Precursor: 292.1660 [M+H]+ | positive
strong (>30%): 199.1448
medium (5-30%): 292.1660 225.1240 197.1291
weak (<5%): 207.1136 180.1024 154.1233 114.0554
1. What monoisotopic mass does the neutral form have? 291.1583
2. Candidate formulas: C15H21N3O3 (+1.5 ppm), C13H23F2N3S (+2.2 ppm), C13H26NO4P (-4.2 ppm), C15H24ClF2N (+7.5 ppm), C15H21F4N (-7.9 ppm); 14 CHNOPSFCl formulas within 10 ppm
3. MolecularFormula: C15H21N3O3
4. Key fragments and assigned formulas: 225.1240 C11H17N2O3+, 199.1448 C10H19N2O2+, 197.1291 C10H17N2O2+, 154.1233 C9H16NO+
5. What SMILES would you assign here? NC(=O)C1CCC(C2CCN(C(=O)c3ccc[nH]3)CC2)O1
6. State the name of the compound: (2R,5S)-5-[1-(1H-pyrrole-2-carbonyl)piperidin-4-yl]oxolane-2-carboxamide
7. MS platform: Bruker timsTOF Pro 2
8. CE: 20 eV
9. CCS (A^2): 161.9
